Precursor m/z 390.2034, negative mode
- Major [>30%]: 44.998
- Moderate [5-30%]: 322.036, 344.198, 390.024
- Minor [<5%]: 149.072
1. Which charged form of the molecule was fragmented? [M+HCOO]-
2. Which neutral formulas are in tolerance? C19H27N3O3 (-0.1 ppm), C13H28N7O2P (+2.9 ppm), C16H28FN3O4 (-3.4 ppm); 16 CHNOPSFCl formulas within 5 ppm
3. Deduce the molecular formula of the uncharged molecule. C19H27N3O3
4. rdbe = 8
5. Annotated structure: Cc1cnc2c(c1)N(C(=O)CC(C)NC(=O)C1CCCCC1)CCO2
6. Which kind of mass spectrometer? Orbitrap ID-X
7. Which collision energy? NCE 15%
